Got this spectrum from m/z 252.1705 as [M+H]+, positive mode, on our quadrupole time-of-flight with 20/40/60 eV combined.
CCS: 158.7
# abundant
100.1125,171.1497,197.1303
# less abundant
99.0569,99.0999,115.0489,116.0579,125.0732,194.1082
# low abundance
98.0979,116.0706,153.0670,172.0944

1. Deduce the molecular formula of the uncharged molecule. C13H21N3O2
2. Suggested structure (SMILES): C#CCNC(=O)NC(C)C(=O)N1CCCCC1C
